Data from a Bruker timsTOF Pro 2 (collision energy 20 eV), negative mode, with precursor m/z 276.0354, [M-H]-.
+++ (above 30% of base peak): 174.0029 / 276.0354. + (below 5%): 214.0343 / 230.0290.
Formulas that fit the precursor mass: C10H12FNO5S (+2.4 ppm), C7H11ClF3N3O3 (-5.2 ppm), C13H11NO4S (+6.5 ppm); 39 CHNOPSFCl formulas within 10 ppm. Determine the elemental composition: C10H12FNO5S. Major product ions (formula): 174.0029 C6H5FNO2S-. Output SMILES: c1cc(F)ccc1S(=O)(=O)NCC(C)(O)C(=O)O.
